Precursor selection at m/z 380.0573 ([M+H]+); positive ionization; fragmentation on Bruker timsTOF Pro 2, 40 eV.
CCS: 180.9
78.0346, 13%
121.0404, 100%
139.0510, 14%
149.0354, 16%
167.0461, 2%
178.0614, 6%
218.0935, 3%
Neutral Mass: 379.0490
Candidate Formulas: C17H15Cl2N3O3 (+2.6 ppm), C14H11F2N7S2 (+3.9 ppm), C9H14Cl2F3N7O2 (-10.0 ppm); 161 CHNOPSFCl formulas within 10 ppm
Formula: C17H15Cl2N3O3
Smiles: C1CN(C(=O)c2ccc(C(N)=O)cn2)CC1Oc1ccc(Cl)c(Cl)c1
